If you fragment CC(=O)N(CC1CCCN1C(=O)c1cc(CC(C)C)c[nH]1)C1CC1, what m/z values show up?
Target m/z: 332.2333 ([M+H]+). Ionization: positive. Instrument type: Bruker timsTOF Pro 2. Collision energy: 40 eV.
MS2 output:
# >30%
126.092 [C7H12NO+]
# 5-30%
150.092 [C9H12NO+], 183.150 [C10H19N2O+], 84.081 [C5H10N+], 165.140 [C10H17N2+]
